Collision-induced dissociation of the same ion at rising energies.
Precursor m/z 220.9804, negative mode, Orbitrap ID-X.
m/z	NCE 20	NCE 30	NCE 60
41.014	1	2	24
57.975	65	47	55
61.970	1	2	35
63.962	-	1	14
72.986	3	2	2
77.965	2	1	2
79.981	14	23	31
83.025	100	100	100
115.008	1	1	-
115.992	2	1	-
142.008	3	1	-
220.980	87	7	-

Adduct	[M-H]-
Fragments	79.981 H2NO2S-, 63.962 O2S-, 61.970 NOS-
Formula	C4H6N4O3S2
Smiles	CC(=O)Nc1nnc(S(N)(=O)=O)s1
Name	acetazolamide
